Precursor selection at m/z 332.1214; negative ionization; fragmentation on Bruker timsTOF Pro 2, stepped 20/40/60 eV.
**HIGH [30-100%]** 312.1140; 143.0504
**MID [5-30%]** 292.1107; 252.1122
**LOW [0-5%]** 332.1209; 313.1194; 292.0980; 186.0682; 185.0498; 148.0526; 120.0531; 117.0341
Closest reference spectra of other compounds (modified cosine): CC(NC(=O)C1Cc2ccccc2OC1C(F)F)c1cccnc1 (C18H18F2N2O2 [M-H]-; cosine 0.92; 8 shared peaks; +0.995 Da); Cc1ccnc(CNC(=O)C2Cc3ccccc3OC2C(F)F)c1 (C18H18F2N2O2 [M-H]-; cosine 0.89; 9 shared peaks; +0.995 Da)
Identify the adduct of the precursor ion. [M-H]-
Best-fit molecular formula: C17H17F2N3O2
Number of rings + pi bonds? 10
Can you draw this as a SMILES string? CC(NC(=O)C1Cc2ccccc2OC1C(F)F)c1cnccn1
